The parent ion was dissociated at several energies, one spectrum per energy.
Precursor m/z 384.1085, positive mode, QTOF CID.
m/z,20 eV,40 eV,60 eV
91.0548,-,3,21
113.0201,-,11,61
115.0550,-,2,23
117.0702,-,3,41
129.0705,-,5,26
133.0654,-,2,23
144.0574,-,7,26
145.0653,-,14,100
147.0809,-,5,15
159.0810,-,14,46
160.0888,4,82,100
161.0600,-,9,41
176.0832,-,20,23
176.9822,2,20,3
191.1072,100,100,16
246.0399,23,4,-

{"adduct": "[M+H]+", "fragments": "246.0399 C10H10F2NO2S+; 176.9822 C6H3F2O2S+; 176.0832 C11H12O2+; 161.0600 C10H9O2+; 160.0888 C11H12O+; 147.0809 C10H11O+; 145.0653 C10H9O+; 144.0574 C10H8O+", "formula": "C18H19F2NO4S", "smiles": "COc1ccc(C2CCCN2S(=O)(=O)c2ccc(F)c(F)c2)cc1OC"}
